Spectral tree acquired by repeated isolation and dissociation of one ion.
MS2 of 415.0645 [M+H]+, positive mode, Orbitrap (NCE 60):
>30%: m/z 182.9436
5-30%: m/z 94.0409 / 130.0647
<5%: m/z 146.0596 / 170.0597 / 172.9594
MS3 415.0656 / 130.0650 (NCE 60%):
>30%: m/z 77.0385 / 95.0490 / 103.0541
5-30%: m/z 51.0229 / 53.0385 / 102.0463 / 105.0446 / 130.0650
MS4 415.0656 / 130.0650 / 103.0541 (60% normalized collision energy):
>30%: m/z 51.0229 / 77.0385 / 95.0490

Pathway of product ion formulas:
C20H20BrN2O3+, minus C11H12BrNO3 gives C9H8N+, minus CHN gives C8H7+
{"formula": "C20H19BrN2O3", "smiles": "CCOC(=O)C(Cc1c[nH]c2ccccc12)NC(=O)c1ccccc1Br"}
